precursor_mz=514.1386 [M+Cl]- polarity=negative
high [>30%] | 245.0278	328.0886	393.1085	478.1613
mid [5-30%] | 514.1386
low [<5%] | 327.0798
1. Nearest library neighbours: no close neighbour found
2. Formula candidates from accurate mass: C23H25ClF3N5O (-1.6 ppm), C20H34ClF4NOS2 (-3.0 ppm), C22H32ClF2NO4S (-3.5 ppm), C16H33NO13S (+4.0 ppm); 141 CHNOPSFCl formulas within 5 ppm
3. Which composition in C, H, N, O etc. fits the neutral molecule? C23H25ClF3N5O
4. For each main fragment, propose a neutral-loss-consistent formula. 478.1613 C23H24ClF3N5O-, 393.1085 C19H17ClF3N4-
5. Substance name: NVS-PAK1-1
6. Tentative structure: N1C(=NC2CCN(C(=O)NC(C)C)C2)c2cc(Cl)ccc2N(CC(F)F)c2ccc(F)cc21
7. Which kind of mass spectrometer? Orbitrap ID-X
8. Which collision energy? NCE 15/20/60 merged
